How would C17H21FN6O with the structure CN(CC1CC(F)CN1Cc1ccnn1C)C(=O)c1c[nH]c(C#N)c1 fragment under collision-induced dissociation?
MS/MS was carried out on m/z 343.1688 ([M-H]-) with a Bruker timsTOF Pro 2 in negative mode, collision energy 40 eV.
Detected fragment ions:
strong (>30%): 160.052 118.017 343.170 90.023
medium (5-30%): 146.036 323.164 104.038
weak (<5%): 148.051 162.066 321.148
